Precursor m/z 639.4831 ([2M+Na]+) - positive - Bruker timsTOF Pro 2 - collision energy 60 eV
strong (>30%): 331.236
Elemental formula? C18H32N2O2
Key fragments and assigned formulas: 331.236 C18H32N2NaO2+
